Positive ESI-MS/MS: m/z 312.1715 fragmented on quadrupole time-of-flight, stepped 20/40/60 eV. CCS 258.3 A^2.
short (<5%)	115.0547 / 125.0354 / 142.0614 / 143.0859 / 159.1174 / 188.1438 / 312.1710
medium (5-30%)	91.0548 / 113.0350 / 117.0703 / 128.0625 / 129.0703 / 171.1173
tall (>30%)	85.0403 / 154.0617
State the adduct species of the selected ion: [M+H]+
Anyone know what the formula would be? C18H21N3O2
Inferred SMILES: c1(C)nocc1NC(=O)N1CC2(CCCC2)C1c1ccccc1
